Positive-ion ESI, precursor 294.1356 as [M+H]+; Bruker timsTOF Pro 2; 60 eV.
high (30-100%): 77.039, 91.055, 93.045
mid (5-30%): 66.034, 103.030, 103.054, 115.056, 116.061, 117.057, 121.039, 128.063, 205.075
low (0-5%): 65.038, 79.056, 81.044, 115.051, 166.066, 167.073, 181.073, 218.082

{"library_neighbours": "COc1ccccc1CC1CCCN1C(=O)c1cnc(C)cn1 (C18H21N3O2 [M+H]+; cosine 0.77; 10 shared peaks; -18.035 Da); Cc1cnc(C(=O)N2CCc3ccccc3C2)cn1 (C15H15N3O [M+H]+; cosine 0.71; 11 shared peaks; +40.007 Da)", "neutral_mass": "293.1277", "formula": "C16H15N5O", "smiles": "O=C(NCC1(c2ccccc2)CC1)c1cccn2nnnc12"}
